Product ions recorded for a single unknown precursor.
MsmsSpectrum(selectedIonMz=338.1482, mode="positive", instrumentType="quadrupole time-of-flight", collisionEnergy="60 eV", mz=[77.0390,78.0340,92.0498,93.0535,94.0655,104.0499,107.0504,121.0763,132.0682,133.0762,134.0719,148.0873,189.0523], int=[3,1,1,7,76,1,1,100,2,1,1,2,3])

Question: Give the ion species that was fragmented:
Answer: [M+H]+
Question: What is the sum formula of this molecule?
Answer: C17H18F3N3O
Question: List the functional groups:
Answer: tertiary amine; aniline nitrogen; benzene ring; pyridine; trifluoromethyl
Question: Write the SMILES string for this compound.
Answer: Nc1ccnc2c1CN(Cc1ccc(OCC(F)(F)F)cc1)CC2
